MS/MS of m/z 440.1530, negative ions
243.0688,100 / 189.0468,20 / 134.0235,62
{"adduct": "[M-H]-", "candidate_formulas": "C25H20FN5O2 (+0.4 ppm), C24H27NO5S (-1.6 ppm), C14H31ClF3N5OS2 (-1.8 ppm), C15H26F2N5O6P (+3.2 ppm), C19H31Cl2F2N3S (+4.3 ppm); 101 CHNOPSFCl formulas within 5 ppm", "formula": "C25H20FN5O2", "smiles": "O=C(NCCn1ncc2c(=O)n(Cc3ccc(F)cc3)cnc21)c1cccc2ccccc12", "instrument": "Orbitrap ID-X", "collision_energy": "NCE 20/30/60 merged"}
